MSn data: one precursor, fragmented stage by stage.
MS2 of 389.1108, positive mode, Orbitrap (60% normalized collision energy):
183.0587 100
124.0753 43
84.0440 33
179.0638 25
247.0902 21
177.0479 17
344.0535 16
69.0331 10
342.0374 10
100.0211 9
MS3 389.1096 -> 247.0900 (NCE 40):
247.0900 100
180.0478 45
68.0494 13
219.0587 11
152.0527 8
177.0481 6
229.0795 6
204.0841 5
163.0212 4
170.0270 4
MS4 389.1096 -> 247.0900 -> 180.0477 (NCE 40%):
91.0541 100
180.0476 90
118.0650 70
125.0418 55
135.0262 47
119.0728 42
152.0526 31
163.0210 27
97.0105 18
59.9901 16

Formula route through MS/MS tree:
C18H21N4O2S2+ -(C5H6N2OS)-> C13H15N2OS+ -(C4H5N)-> C9H10NOS+
Precursor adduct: [M+H]+
From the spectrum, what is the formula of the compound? C18H20N4O2S2
Suggested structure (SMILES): s1c2c(c(C#N)c1NC(=O)C(CC)Sc1nc(=O)cc(C)[nH]1)CCCC2
